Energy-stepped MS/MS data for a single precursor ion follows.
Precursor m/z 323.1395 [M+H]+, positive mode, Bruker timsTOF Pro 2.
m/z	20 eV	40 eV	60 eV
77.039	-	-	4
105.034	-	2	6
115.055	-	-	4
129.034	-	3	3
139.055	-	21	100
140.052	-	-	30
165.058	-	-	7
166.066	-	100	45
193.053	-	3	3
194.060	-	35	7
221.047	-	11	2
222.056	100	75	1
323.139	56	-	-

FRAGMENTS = 222.056 C14H8NO2+; 221.047 C14H7NO2+; 194.060 C13H8NO+; 166.066 C12H8N+
FORMULA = C19H18N2O3
SMILES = CC1COCCN1C(=O)c1ccc2noc(-c3ccccc3)c2c1
